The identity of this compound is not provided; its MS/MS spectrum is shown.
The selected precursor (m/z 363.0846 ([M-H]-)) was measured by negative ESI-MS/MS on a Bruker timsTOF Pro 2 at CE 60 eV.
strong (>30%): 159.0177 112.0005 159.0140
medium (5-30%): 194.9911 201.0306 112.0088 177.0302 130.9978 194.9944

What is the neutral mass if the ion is [M-H]-? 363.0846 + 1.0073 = 364.0919 Da.
Accurate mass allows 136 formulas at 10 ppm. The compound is C14H16ClF3N4O2 (+1.3 ppm, 7 rings plus double bonds).
Product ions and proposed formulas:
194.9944 C6H3ClF3N2-, loss of C8H12N2O2
159.0177 C6H2F3N2-, loss of C8H13ClN2O2
With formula C14H16ClF3N4O2, the structure that explains the spectrum is CC(=O)N1CCN(CC(=O)Nc2ncc(C(F)(F)F)cc2Cl)CC1.
